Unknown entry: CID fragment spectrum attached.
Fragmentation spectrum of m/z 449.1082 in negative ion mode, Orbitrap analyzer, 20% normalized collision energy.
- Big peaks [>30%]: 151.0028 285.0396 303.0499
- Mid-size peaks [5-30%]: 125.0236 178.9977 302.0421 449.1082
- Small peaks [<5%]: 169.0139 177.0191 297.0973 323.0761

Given [M-H]-, one obtains M = 449.1082 + 1.0073 = 450.1155 Da.
Within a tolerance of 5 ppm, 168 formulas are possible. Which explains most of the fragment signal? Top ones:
C20H17F3N4O5 +0.8 ppm, 100%
C13H25F2N4O7PS +1.1 ppm, 100%
C21H22O11 -1.6 ppm, 100%
Result: C21H22O11 (-1.6 ppm, RDBE 11). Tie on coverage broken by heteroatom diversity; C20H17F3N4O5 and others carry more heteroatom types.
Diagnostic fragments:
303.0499 C15H11O7-, loss of an anhydro-deoxyhexose (C6H10O4)
285.0396 C15H9O6-, loss of C6H12O5
178.9977 C8H3O5-, loss of C13H18O6
151.0028 C7H3O4-, loss of C14H18O7
125.0236 C6H5O3-, loss of C15H16O8
Rough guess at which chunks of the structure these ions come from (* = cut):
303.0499 *OC1C(=O)c2c(O)cc(O)cc2OC1c1ccc(O)c(O)c1
285.0396 *C1C(=O)c2c(O)cc(O)cc2OC1c1ccc(O)c(O)c1
151.0028 *Oc1cc(O)cc(O)c1C(*)=O
125.0236 *Oc1cc(O)cc(O)c1*
Into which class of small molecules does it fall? Flavonoid glycosides
In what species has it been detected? Smilax glabra, Vitis vinifera, Hypericum perforatum and 19 more
The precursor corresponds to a C21H22O11 species with structure CC1OC(OC2C(=O)c3c(O)cc(O)cc3OC2c2ccc(O)c(O)c2)C(O)C(O)C1O.
